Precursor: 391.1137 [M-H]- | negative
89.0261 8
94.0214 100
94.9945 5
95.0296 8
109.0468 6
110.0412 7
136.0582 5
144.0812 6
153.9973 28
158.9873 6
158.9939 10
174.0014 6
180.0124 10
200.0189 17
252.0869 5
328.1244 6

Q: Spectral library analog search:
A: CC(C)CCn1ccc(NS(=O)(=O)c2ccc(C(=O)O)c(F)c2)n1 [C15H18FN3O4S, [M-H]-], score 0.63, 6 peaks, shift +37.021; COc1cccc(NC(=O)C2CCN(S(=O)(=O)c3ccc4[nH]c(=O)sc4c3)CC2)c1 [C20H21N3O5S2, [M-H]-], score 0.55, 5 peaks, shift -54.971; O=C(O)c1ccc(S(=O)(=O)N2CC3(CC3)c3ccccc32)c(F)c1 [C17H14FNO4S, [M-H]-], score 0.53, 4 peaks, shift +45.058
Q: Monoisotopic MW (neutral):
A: 392.1206
Q: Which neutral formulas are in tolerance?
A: C19H21FN2O4S (+0.9 ppm), C11H25N2O11P (+3.5 ppm), C13H19F2N6O4P (+9.3 ppm), C12H21ClF4N6S (+9.4 ppm); 161 CHNOPSFCl formulas within 10 ppm
Q: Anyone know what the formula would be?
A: C19H21FN2O4S
Q: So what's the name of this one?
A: 4-[(1-benzylpiperidin-4-yl)sulfamoyl]-2-fluorobenzoic acid
Q: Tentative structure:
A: O=C(O)c1ccc(S(=O)(=O)NC2CCN(Cc3ccccc3)CC2)cc1F
Q: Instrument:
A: Bruker timsTOF Pro 2
Q: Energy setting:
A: 60 eV
Q: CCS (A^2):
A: 214.7
